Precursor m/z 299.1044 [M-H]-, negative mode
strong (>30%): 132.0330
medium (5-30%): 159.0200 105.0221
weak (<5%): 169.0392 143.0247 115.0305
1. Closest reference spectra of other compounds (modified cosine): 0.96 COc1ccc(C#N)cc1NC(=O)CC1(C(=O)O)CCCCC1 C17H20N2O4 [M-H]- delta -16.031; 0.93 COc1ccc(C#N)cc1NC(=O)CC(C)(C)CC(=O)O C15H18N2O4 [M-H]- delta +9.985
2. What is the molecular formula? C16H16N2O4
3. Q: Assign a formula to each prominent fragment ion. 159.0200 C8H3N2O2-; 132.0330 C7H4N2O-; 105.0221 C6H3NO-
4. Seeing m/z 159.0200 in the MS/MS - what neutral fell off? C8H12O2
5. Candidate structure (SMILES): COc1ccc(C#N)cc1NC(=O)C1CC=CCC1C(=O)O
6. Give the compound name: 6-[(5-cyano-2-methoxyphenyl)carbamoyl]cyclohex-3-ene-1-carboxylic acid
7. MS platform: Bruker timsTOF Pro 2
8. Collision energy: 60 eV
9. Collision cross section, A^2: 169.7
